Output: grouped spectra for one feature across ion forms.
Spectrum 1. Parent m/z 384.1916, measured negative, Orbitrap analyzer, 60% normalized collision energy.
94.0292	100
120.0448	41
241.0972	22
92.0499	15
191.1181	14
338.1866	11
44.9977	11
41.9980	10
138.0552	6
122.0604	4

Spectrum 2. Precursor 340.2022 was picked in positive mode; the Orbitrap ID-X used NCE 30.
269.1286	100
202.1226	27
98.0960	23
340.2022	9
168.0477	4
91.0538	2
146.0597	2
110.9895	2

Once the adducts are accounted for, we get 339.1934 from 384.1916 as [M+HCOO]-, 339.1949 from 340.2022 as [M+H]+.
1. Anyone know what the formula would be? C20H25N3O2
2. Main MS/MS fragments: from the [M+H]+ precursor, 269.1286 C16H17N2O2+, 98.0960 C6H12N+
3. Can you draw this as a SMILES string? CCc1ccc(NC(=O)c2ccc(=O)n(CCN3CCCC3)c2)cc1
4. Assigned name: N-(4-ETHYLPHENYL)-6-OXO-1-[2-(PYRROLIDIN-1-YL)ETHYL]-1,6-DIHYDROPYRIDINE-3-CARBOXAMIDE
